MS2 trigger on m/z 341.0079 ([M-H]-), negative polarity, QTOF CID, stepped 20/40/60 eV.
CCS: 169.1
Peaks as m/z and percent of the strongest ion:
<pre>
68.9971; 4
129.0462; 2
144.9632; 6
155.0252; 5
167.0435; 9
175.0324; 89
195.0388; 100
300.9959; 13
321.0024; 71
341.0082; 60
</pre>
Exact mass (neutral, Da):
342.0150
Composition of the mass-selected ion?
C12H10Cl2F3N2O2-
What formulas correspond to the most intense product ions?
321.0024 C12H9Cl2F2N2O2-; 300.9959 C12H8Cl2FN2O2-; 195.0388 C6H6F3N2O2-; 175.0324 C6H5F2N2O2-; 167.0435 C5H6F3N2O-
Which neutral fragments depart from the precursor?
FH (hydrogen fluoride) to 321.0024
Give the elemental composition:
C12H11Cl2F3N2O2
Groups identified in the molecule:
amide; benzene ring; trifluoromethyl; aryl chloride
Proposed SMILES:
CC(NC(=O)c1cccc(Cl)c1Cl)C(=O)NCC(F)(F)F
What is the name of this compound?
2-[(2,3-dichlorophenyl)formamido]-N-(2,2,2-trifluoroethyl)propanamide
